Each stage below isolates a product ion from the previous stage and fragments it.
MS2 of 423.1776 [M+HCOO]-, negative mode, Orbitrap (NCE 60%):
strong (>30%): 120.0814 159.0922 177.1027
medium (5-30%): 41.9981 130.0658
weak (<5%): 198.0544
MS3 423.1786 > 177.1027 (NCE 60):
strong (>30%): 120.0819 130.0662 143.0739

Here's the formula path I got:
C21H23N6O4- -(C11H10N4O3)-> C10H13N2O-
1. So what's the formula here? C20H22N6O2
2. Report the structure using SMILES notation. c1cc(C)c(NC(=O)CNC(=O)NCc2ccnc(-n3ccnc3)c2)c(C)c1
